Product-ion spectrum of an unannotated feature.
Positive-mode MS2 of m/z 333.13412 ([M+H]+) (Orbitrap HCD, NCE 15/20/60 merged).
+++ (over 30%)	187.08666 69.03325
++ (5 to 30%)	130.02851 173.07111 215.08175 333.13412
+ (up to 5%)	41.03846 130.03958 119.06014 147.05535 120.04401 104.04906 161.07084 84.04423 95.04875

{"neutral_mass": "332.1273", "precursor_ion": "C19H17N4O2+", "fragments": "215.08175 C12H11N2O2+, 187.08666 C11H11N2O+, 173.07111 C10H9N2O+, 130.02851 C8H4NO+, 119.06014 C7H7N2+, 69.03325 C4H5O+, 41.03846 C3H5+", "formula": "C19H16N4O2", "rdbe": "14", "groups": "amide; nitrile; benzene ring", "name": "3-cyano-N-[1-(3-phenyl-1,2,4-oxadiazol-5-yl)propan-2-yl]benzamide", "smiles": "CC(Cc1nc(-c2ccccc2)no1)NC(=O)c1cccc(C#N)c1"}
